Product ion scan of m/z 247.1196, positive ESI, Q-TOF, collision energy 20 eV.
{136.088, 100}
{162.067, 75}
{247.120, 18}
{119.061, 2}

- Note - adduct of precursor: [M+H]+
- Chemical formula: C12H14N4O2
- Give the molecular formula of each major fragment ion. 162.067 C8H8N3O+; 136.088 C7H10N3+
- SMILES: C#CC(CO)NC(=O)Nc1ccc(C2CC2)nn1
